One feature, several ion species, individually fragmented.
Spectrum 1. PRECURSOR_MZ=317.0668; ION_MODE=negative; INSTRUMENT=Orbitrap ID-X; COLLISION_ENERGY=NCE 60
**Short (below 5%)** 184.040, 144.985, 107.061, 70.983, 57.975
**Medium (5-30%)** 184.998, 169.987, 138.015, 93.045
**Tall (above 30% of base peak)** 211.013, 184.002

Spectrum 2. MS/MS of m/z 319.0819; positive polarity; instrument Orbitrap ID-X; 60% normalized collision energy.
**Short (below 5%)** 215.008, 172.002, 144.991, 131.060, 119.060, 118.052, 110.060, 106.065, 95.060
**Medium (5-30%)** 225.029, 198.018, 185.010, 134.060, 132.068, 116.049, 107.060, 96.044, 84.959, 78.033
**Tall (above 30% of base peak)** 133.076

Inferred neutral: 318.0741 from 317.0668 as [M-H]-, 318.0746 from 319.0819 as [M+H]+
Q: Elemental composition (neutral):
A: C15H12F2N4S
Q: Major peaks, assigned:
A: from the [M-H]- precursor, 211.013 C9H5F2N2S-, 184.998 C7H3F2N2S-, 184.002 C8H4F2NS-, 169.987 C7H2F2NS-, 93.045 C5H5N2-
Q: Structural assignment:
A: Fc1cc(F)c2nc(NC3CN(c4ccccn4)C3)sc2c1
